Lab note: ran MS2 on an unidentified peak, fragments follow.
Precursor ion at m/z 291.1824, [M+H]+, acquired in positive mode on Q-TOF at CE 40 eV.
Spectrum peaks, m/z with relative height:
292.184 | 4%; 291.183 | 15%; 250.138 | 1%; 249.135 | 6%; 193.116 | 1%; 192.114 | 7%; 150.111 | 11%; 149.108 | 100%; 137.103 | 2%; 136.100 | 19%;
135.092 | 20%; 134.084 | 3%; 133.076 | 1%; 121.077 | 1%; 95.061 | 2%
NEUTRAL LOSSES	C3H6 (propene) to 249.135
FORMULA	C15H22N4O2
SMILES	Cc1cn2c(n1)C(CN1C(=O)CN(C(C)C)C1=O)CCC2
